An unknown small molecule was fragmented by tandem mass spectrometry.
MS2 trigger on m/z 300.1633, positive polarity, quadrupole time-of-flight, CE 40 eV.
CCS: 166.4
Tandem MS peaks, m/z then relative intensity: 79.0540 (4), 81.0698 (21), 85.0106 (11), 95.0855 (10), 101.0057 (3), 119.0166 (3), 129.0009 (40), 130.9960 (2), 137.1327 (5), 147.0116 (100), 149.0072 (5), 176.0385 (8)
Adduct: [M+H]+
Neutral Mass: 299.1555
Precursor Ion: C15H26NO3S+
Fragments: 176.0385 C6H10NO3S+, 147.0116 C5H7O3S+, 137.1327 C10H17+, 129.0009 C5H5O2S+, 95.0855 C7H11+, 85.0106 C4H5S+, 81.0698 C6H9+, 79.0540 C6H7+
Formula: C15H25NO3S
Rdbe: 4
Groups: amide, piperidine
Smiles: CC12CCC(C1)C(C)(C)N(C(=O)C1CCS(=O)(=O)C1)C2
Name: 3-[(1R,5S)-1,4,4-trimethyl-3-azabicyclo[3.2.1]octane-3-carbonyl]-1lambda6-thiolane-1,1-dione
